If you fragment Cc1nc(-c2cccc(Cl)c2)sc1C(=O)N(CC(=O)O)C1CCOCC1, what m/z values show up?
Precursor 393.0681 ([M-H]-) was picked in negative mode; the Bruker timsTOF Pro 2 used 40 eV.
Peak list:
<x>70.995 168.989 169.983 178.973 186.038 204.974 206.990 207.999 218.025 220.000 221.008 222.015 247.994 264.013 303.096</x>
<abundance>298 58 29 136 164 28 267 288 42 98 25 1000 419 106 67</abundance>
<label>"" "" "" "C9H4ClS-" "C11H8NS-" "" "" "C10H7ClNS-" "" "C11H7ClNS-" "" "" "C12H7ClNOS-" "" ""</label>
Ion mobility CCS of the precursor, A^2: 199.4
